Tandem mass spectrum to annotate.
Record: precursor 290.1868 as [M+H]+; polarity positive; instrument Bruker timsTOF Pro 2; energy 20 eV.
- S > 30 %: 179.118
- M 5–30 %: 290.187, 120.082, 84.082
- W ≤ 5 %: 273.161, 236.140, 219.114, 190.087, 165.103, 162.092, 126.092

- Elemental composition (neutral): C16H23N3O2
- Enter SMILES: Cc1cccc(N(CCC(N)=O)C(=O)CNCC2CC2)c1
